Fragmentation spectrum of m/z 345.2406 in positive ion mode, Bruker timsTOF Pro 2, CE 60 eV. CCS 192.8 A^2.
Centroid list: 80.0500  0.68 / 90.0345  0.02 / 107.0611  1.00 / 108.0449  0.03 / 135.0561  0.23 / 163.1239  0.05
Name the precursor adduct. [M+H]+. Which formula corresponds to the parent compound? C18H28N6O. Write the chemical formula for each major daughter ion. 163.1239 C10H15N2+; 135.0561 C7H7N2O+; 107.0611 C6H7N2+. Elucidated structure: CC(C)Cn1ncc(C(=O)NCc2n[nH]c(C(C)(C)C)n2)c1C1CC1.
